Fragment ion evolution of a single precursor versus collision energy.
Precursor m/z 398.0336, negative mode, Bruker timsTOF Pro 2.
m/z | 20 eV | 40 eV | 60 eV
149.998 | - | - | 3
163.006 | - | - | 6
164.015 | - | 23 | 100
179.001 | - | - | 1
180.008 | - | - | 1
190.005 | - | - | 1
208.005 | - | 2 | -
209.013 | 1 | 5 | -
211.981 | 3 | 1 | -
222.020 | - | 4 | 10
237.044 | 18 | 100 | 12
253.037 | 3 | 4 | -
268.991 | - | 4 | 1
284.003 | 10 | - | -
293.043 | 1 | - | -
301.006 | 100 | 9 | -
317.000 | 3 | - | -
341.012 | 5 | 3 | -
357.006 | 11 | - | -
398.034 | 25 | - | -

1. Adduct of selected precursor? [M-H]-
2. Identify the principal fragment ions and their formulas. 301.006 C11H10ClN2O4S-; 237.044 C11H10ClN2O2-
3. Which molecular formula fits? C14H14ClN5O5S
4. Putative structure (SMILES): CCOC(=O)c1c(Cl)c2ncc(S(=O)(=O)Nc3nonc3C)cc2n1C
